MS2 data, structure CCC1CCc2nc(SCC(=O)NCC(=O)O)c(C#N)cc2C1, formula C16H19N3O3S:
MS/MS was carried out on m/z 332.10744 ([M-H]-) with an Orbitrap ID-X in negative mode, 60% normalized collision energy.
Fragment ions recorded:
big peaks (> 30 %) at m/z 90.98522 217.07931 231.09496.
mid-size peaks (5–30 %) at m/z 74.02408 185.10731 201.10254 46.99551 240.11330 100.00327 212.11879 70.02912 155.00378.
